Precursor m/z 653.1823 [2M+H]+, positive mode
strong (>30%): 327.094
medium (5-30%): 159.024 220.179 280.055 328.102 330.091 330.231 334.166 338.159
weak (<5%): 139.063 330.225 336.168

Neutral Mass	326.0871
Formula	C13H18N4O2S2
Precursor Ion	C26H37N8O4S4+
Smiles	CCn1cc(S(=O)(=O)Nc2nc3c(s2)CC(C)CC3)cn1
Instrument	Bruker timsTOF Pro 2
Collision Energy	40 eV
Ccs	244.7
